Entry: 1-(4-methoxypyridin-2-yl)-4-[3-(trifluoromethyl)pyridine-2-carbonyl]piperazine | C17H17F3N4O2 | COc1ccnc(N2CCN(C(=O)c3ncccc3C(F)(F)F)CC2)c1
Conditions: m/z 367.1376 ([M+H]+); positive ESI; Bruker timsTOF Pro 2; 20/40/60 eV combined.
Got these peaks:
{"mz": [108.045, 125.071, 126.015, 146.022, 149.070, 151.087, 153.026, 173.032, 174.021, 177.103, 217.059, 324.096, 367.139], "height": [6, 2, 3, 35, 3, 31, 10, 23, 7, 5, 12, 3, 100], "annotation": ["C6H6NO+", "C6H9N2O+", "C6H2F2N+", "C6H3F3N+", "C8H9N2O+", "C8H11N2O+", "C7H3F2N2+", "C7H4F3N2+", "", "C10H13N2O+", "C9H8F3N2O+", "C15H13F3N3O2+", "C17H18F3N4O2+"]}
